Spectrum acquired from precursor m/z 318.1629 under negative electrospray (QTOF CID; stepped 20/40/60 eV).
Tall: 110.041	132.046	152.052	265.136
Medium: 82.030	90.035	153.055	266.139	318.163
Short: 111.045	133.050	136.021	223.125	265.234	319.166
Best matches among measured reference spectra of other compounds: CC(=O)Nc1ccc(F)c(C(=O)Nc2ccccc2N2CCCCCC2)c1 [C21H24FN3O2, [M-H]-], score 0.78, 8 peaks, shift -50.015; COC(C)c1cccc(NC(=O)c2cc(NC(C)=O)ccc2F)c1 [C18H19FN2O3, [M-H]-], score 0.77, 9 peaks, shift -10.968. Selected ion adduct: [M-H]-. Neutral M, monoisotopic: 319.1696. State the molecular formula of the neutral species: C17H22FN3O2. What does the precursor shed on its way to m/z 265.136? C3H3N. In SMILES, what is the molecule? CC(=O)Nc1ccc(F)c(C(=O)N(CCC#N)CC(C)(C)C)c1.
